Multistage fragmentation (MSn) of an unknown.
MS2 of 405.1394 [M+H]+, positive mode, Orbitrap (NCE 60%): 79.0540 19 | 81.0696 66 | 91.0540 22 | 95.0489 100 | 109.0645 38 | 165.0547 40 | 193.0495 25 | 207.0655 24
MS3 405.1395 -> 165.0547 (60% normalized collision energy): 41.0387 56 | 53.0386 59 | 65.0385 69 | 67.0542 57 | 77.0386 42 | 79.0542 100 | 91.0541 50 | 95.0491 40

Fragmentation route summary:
C17H25O11+ -(C8H16O8)-> C9H9O3+
What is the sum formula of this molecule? C17H24O11. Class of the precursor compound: Prenol lipids / Terpene glycosides. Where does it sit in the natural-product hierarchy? Terpenoids > Monoterpenoids > Iridoids monoterpenoids. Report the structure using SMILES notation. COC(=O)C1=COC(OC2OC(CO)C(O)C(O)C2O)C2C(C)CC(=O)C12O. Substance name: Hastatoside. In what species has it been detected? Verbena officinalis, Penstemon secundiflorus, Verbena hastata, Penstemon nitidus and others.
